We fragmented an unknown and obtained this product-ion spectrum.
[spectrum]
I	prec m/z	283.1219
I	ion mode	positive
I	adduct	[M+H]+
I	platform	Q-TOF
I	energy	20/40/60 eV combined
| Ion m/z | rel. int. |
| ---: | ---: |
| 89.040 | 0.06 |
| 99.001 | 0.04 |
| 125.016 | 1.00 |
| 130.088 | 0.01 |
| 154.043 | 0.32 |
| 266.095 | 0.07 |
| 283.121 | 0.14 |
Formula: C14H19ClN2O2
Smiles: NC(=O)C1(CNCc2ccc(Cl)cc2)CCOCC1
Name: 4-({[(4-chlorophenyl)methyl]amino}methyl)oxane-4-carboxamide
